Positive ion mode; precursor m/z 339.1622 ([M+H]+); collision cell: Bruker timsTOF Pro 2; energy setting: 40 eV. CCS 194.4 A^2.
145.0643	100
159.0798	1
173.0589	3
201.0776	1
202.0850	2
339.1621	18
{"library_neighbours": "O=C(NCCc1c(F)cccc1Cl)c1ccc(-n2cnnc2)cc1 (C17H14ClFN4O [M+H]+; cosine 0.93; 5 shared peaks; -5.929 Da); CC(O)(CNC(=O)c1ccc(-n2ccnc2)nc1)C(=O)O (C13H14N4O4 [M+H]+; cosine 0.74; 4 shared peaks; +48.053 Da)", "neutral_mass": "338.1543", "formula": "C19H19FN4O", "smiles": "CC(C)(CNC(=O)c1ccc(-n2cnnc2)cc1)c1ccccc1F"}
